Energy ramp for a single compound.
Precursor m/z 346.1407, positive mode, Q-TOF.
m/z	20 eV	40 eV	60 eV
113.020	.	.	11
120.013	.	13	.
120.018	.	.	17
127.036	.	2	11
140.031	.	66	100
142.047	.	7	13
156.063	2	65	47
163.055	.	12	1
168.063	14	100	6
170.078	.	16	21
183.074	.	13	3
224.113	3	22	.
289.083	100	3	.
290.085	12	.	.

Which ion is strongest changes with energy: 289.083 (C12H15F2N2O2S+) at the low end, 140.031 (C7H4F2N+) at the high end.
Name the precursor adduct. [M+H]+. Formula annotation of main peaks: 289.083 C12H15F2N2O2S+, 183.074 C9H9F2N2+, 170.078 C9H10F2N+, 168.063 C9H8F2N+, 156.063 C8H8F2N+, 142.047 C7H6F2N+, 140.031 C7H4F2N+, 127.036 C7H5F2+. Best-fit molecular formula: C15H21F2N3O2S. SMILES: CC1CCN(c2ccc(F)cc2F)CCN1S(=O)(=O)N1CCC1.
